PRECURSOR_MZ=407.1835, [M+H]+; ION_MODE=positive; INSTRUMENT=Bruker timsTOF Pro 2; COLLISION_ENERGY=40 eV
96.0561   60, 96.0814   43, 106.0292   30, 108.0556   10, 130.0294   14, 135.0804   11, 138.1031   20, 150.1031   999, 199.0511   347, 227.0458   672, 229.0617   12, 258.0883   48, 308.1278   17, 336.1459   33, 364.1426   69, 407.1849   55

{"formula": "C21H22N6O3", "smiles": "Cc1noc2nc(-c3ccco3)cc(C(=O)N(C)Cc3nnc4n3CCCCC4)c12"}
